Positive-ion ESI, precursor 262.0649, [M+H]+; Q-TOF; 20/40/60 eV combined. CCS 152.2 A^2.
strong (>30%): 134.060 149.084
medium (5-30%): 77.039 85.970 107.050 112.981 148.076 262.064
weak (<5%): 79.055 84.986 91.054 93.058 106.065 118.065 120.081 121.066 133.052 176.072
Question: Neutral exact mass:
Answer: 261.0572
Question: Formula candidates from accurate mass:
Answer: C12H11N3O2S (+1.6 ppm), C6H17Cl2N5S (-2.1 ppm), C9H12FN3O3S (-2.7 ppm); 31 CHNOPSFCl formulas within 10 ppm
Question: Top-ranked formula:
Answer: C12H11N3O2S
Question: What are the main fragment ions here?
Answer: 149.084 C9H11NO+, 148.076 C9H10NO+, 134.060 C8H8NO+, 120.081 C8H10N+, 112.981 C3HN2OS+, 107.050 C7H7O+, 79.055 C6H7+, 77.039 C6H5+
Question: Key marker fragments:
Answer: 77.039 = phenyl
Question: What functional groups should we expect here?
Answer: amide, benzene ring
Question: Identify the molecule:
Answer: 7-methyl-4-(1,2,5-thiadiazole-3-carbonyl)-3,4-dihydro-2H-1,4-benzoxazine
Question: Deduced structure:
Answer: Cc1ccc2c(c1)OCCN2C(=O)c1cnsn1
